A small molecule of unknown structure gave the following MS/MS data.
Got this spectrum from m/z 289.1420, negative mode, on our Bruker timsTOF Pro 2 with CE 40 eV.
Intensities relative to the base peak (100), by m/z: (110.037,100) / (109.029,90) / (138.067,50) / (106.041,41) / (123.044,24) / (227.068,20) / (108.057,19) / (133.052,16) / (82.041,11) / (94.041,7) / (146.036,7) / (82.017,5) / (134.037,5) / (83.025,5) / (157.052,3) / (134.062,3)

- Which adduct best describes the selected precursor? [M-H]-
- Elemental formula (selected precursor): C13H17N6O2-
- What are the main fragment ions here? 227.068 C10H7N6O-, 138.067 C6H8N3O-, 110.037 C4H4N3O-, 108.057 C5H6N3-, 106.041 C5H4N3-
- Which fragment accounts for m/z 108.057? C5H6N3-
- What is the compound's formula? C13H18N6O2
- Structure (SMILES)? CCOc1cncc(N2CC(OC)CC2c2ncn[nH]2)n1
